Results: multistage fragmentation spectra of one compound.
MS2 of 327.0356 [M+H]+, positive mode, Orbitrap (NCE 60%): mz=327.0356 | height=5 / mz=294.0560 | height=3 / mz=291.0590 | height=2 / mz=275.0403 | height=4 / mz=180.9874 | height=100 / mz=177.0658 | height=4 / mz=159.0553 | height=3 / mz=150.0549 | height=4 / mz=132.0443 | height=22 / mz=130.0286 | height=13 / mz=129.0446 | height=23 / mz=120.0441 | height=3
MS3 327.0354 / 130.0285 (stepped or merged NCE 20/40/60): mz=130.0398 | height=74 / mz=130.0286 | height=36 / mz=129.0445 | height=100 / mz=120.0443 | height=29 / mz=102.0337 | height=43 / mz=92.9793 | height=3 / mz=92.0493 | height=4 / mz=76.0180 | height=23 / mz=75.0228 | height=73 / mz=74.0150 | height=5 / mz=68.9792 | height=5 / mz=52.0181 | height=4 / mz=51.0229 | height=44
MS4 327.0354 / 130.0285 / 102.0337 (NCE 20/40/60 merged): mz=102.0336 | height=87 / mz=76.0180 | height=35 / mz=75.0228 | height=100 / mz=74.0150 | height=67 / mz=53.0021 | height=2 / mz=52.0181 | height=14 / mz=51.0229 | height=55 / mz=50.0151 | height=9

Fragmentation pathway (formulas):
C17H12ClN2OS+, minus C9H8ClNS gives C8H4NO+, minus CO gives C7H4N+
1. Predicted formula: C17H11ClN2OS
2. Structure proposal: O=c1nc(Cc2csc3ccc(Cl)cc23)[nH]c2ccccc12
